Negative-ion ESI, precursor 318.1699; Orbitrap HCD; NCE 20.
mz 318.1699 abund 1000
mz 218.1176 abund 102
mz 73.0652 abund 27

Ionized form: [M-H]-. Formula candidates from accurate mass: C13H26ClN5O2 (-1.0 ppm), C9H24F3N7S (+1.8 ppm), C16H27F2NOS (-3.0 ppm), C18H25NO4 (-3.7 ppm), C14H21N7O2 (+4.7 ppm); 11 CHNOPSFCl formulas within 5 ppm. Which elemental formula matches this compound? C18H25NO4. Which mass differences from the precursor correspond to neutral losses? C5H8O2 (a Boc group, as isobutene + CO2) to 218.1176. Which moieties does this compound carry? carboxylic acid, carbamate, benzene ring, piperidine. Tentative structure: CC(C)(C)OC(=O)N1CCC(Cc2ccccc2)(C(=O)O)CC1. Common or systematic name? 4-Benzyl-1-(tert-butoxycarbonyl)piperidine-4-carboxylic acid.
